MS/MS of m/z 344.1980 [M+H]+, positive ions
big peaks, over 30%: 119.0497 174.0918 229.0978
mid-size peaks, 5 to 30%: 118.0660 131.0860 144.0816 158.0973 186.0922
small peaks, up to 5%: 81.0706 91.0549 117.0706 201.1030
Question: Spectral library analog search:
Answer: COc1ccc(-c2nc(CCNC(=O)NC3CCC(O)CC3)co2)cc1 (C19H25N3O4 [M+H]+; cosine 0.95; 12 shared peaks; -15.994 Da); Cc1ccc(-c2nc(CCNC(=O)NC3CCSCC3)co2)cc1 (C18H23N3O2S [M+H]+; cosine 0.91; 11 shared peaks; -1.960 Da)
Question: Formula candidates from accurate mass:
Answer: C14H28F3N3OS (+0.6 ppm), C17H30NO4P (-1.5 ppm), C10H27FN7O3P (+3.0 ppm), C19H25N3O3 (+3.3 ppm), C15H29F3NO2P (+5.6 ppm); 39 CHNOPSFCl formulas within 10 ppm
Question: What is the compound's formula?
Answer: C19H25N3O3
Question: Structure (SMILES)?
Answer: Cc1ccc(-c2nc(CCNC(=O)NC3CCC(O)CC3)co2)cc1
Question: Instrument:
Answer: Bruker timsTOF Pro 2
Question: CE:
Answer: 40 eV
Question: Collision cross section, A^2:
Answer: 188.2
